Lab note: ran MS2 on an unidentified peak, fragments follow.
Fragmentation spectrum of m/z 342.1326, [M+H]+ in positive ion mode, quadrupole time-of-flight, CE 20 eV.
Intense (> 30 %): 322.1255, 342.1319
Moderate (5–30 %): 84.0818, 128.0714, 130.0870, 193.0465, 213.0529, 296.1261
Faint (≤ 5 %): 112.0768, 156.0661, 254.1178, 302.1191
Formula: C17H18F3NO3
Smiles: CC1(C(=O)O)CCN(C(=O)C2CC2c2ccccc2C(F)(F)F)C1
